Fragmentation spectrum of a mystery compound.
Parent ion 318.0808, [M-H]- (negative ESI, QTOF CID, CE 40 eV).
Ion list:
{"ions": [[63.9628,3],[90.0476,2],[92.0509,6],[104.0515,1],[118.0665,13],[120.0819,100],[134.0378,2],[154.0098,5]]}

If [M-H]- is correct, the neutral compound is 318.0808 + 1.0073 = 319.0881 Da.
Mass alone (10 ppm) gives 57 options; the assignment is C16H17NO4S, error +0.8 ppm, RDBE 9.
Taking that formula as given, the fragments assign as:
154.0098 C7H6O2S-, loss of C9H10NO2
120.0819 C8H10N-, loss of C8H6O4S
118.0665 C8H8N-, loss of C8H8O4S
92.0509 C6H6N-, loss of C10H10O4S
63.9628 O2S-, loss of C16H16NO2
Likely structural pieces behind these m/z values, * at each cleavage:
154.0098 *c1ccc(C)c(S(*)(=O)=O)c1
120.0819 *N(CC)c1ccccc1
118.0665 *N(CC)c1ccccc1
92.0509 *N(*)c1ccccc1
We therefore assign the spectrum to CCN(c1ccccc1)S(=O)(=O)c1cc(C(=O)O)ccc1C, a compound of formula C16H17NO4S.
